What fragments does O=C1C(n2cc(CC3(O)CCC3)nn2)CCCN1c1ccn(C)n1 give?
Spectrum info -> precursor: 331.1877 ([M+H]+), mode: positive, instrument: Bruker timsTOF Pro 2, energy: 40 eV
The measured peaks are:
Peak m/z,Relative intensity %,Ion
77.0391,3,
91.0546,6,
93.0576,2,
106.0654,3,
108.0561,9,C5H6N3+
110.0715,28,C5H8N3+
120.0813,3,
123.0795,3,
124.0509,7,C5H6N3O+
124.0867,3,C6H10N3+
132.0812,4,
134.0970,6,
136.0870,6,C7H10N3+
148.0873,5,C8H10N3+
150.1027,100,C8H12N3+
160.0874,3,C9H10N3+
160.1122,6,
164.0820,4,C8H10N3O+
177.1140,3,C9H13N4+
178.0976,32,C9H12N3O+
Collision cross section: 184.6
